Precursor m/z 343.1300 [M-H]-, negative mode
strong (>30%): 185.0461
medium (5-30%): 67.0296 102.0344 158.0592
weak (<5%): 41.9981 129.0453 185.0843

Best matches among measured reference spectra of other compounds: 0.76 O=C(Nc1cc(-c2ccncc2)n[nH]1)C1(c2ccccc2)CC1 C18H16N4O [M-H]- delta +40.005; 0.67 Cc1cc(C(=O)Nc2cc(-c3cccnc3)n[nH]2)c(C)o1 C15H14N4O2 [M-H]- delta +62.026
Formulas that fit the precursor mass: C14H16F4N6 (+0.1 ppm), C19H16N6O (-3.7 ppm), C12H29N2O3PS2 (+4.5 ppm); 34 CHNOPSFCl formulas within 5 ppm
Candidate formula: C19H16N6O
Assign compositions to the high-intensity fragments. 185.0461 C9H5N4O-, 158.0592 C8H6N4-, 129.0453 C8H5N2-, 102.0344 C7H4N-, 67.0296 C3H3N2-
Which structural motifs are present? amide, benzene ring, pyridine, pyrazole
Please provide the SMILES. O=C(Nc1cc(-c2ccncc2)[nH]n1)c1ccc(Cn2cccn2)cc1
Which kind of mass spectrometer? Orbitrap ID-X
Collision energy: 60% (normalized)
